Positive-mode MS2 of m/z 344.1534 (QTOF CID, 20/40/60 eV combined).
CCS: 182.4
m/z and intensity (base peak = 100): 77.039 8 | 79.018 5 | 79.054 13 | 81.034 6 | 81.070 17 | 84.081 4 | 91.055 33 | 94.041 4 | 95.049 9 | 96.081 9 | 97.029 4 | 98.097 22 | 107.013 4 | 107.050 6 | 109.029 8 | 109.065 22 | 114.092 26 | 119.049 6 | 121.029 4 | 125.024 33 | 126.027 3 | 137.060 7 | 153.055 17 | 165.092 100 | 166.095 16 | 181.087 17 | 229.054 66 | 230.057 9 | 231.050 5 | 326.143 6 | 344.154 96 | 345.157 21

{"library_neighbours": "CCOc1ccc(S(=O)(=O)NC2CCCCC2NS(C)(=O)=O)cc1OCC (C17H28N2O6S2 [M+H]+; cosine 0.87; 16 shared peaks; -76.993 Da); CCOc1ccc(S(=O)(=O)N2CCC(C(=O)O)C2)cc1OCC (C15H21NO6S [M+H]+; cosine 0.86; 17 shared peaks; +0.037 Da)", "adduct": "[M+H]+", "formula": "C16H25NO5S", "precursor_ion": "C16H26NO5S+", "fragments": "229.054 C10H13O4S+, 165.092 C10H13O2+, 114.092 C6H12NO+, 109.065 C7H9O+, 91.055 C7H7+", "rdbe": "5", "smiles": "C1(CO)CN(S(=O)(=O)c2ccc(OCC)c(OCC)c2)CC1C"}
